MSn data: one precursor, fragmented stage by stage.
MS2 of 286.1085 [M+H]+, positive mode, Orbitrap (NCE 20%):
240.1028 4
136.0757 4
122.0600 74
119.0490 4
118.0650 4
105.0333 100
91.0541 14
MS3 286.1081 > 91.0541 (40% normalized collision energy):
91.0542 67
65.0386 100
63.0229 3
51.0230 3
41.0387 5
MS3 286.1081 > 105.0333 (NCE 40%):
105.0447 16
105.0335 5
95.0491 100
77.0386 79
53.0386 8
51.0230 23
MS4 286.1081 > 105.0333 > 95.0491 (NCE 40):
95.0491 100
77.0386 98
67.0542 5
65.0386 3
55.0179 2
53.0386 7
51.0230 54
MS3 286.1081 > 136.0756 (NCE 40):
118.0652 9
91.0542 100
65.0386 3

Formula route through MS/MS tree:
C16H16NO4+ -(C9H9NO4)-> C7H7+
C16H16NO4+ -(C9H11NO3)-> C7H5O+
C16H16NO4+ -(C8H6O3)-> C8H10NO+
1. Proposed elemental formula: C16H15NO4
2. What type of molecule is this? Benzene and substituted derivatives / Benzoic acids and derivatives
3. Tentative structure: C(=O)(NC(c1ccccc1)C(O)C(=O)O)c1ccccc1
